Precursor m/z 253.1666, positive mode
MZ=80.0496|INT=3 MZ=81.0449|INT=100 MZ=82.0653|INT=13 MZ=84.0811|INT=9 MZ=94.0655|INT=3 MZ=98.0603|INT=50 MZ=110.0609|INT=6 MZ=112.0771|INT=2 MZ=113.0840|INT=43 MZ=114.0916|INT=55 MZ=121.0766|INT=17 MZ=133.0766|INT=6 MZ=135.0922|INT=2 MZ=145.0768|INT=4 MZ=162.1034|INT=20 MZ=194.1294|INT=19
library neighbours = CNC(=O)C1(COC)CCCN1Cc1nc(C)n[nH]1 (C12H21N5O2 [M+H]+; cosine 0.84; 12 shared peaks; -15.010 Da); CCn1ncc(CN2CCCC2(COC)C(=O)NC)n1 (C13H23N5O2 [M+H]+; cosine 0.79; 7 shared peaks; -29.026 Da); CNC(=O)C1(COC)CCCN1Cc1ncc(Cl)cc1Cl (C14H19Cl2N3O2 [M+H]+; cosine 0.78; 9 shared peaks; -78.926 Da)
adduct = [M+H]+
neutral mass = 252.1586
formula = C12H20N4O2
groups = amide; methoxy; tertiary amine; pyrrolidine; pyrazole
smiles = CNC(=O)C1(COC)CCCN1Cc1cc[nH]n1
name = 2-(methoxymethyl)-N-methyl-1-[(1H-pyrazol-3-yl)methyl]pyrrolidine-2-carboxamide
instrument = Bruker timsTOF Pro 2
collision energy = 40 eV
ccs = 154.7
